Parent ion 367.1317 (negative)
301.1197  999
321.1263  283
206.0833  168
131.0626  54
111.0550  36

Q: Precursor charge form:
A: [M+HCOO]-
Q: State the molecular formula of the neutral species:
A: C16H19FN2O4
Q: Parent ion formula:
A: C17H20FN2O6-
Q: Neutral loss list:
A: CH2O2 (formic acid from the adduct) to 321.1263
Q: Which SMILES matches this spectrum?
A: NC(=O)C1CC(F)CN1C(=O)CCc1ccc2c(c1)OCCO2
Q: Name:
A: (2S,4R)-1-[3-(2,3-dihydro-1,4-benzodioxin-6-yl)propanoyl]-4-fluoropyrrolidine-2-carboxamide
Q: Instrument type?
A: Bruker timsTOF Pro 2
Q: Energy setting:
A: 20/40/60 eV combined
Q: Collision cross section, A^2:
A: 196.1
